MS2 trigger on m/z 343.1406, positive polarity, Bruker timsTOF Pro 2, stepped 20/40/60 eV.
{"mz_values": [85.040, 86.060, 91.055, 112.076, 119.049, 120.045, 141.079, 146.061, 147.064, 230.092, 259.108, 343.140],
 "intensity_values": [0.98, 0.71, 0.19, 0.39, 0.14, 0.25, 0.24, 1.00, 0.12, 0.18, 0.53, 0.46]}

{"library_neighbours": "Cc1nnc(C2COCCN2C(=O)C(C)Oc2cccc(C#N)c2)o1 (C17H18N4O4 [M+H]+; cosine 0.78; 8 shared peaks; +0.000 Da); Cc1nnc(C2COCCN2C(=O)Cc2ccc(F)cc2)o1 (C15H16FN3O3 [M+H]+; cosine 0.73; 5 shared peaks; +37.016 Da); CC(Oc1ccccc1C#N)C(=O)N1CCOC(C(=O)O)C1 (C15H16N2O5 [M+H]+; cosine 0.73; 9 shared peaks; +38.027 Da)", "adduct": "[M+H]+", "formula": "C17H18N4O4", "smiles": "Cc1nnc(C2COCCN2C(=O)C(C)Oc2ccccc2C#N)o1"}
